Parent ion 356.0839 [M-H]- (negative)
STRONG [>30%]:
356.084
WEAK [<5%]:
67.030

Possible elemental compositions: C15H20ClN3O3S (-0.6 ppm), C8H19F4N5O2S2 (-1.3 ppm), C11H18F3N5OS2 (+1.9 ppm); 51 CHNOPSFCl formulas within 5 ppm. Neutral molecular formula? C15H20ClN3O3S. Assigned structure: CCCOc1cc(S(=O)(=O)NCCCn2ccnc2)ccc1Cl. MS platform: Orbitrap ID-X. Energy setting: NCE 20%.
